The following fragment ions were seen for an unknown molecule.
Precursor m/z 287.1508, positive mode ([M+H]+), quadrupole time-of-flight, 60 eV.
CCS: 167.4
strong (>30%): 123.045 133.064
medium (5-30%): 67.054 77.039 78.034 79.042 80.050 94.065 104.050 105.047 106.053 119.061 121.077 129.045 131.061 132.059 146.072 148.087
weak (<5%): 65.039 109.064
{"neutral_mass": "286.1430", "precursor_ion": "C15H19N4O2+", "fragments": "148.087 C8H10N3+, 146.072 C8H8N3+, 131.061 C8H7N2+, 123.045 C7H7O2+, 106.053 C6H6N2+, 104.050 C7H6N+, 94.065 C6H8N+, 77.039 C6H5+", "formula": "C15H18N4O2", "rdbe": "9", "groups": "amide; aniline nitrogen; pyrrolidine; furan", "smiles": "Cc1cc(C)c(C(=O)N2CCCC2c2ccc(N)nn2)o1"}
